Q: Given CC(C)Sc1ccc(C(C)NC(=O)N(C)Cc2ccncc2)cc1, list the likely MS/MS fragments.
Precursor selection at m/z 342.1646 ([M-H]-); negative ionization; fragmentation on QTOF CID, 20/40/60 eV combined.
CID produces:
78.036  82; 134.006  100; 177.024  24; 177.026  28; 178.104  2
